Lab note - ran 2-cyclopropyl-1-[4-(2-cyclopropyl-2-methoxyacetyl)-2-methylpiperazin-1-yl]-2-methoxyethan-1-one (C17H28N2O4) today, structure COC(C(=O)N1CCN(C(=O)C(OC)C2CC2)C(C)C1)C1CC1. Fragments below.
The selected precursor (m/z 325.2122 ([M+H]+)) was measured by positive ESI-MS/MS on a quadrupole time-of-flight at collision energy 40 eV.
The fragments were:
85.066 100
122.061 65
179.119 39
196.134 24
81.034 23
124.077 23
142.087 23
127.087 21
164.108 21
293.186 19
125.072 16
165.105 16
129.067 14
97.077 14
139.088 14
111.093 13
CCS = 177.4
